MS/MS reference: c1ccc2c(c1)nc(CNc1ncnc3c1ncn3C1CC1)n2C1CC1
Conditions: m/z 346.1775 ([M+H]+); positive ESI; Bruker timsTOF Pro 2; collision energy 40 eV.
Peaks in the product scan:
188.094, int 4 "C9H10N5+";
171.093, int 100 "C11H11N2+";
169.077, int 18 "C11H9N2+";
159.093, int 3 "C10H11N2+";
156.069, int 29 "C10H8N2+";
143.061, int 6 "C9H7N2+";
132.069, int 3 "C8H8N2+";
131.063, int 3 "C8H7N2+";
130.066, int 5;
129.045, int 2 "C8H5N2+"
Ion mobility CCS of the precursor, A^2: 184.9
